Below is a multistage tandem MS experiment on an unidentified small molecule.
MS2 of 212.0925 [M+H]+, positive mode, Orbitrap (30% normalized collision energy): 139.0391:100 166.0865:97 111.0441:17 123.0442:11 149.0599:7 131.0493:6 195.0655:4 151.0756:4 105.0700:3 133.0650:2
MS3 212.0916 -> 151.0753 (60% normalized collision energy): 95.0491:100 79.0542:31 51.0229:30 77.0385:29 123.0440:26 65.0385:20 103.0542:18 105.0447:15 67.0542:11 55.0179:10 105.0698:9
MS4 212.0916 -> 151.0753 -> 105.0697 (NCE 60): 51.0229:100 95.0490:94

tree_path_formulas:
C10H14NO4+ -(CH3NO2)-> C9H11O2+ -(CH2O2)-> C8H9+
Question: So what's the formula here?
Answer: C10H13NO4
Question: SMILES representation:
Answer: CC(N)(Cc1ccc(O)c(O)c1)C(=O)O
Question: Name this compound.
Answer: methyldopa
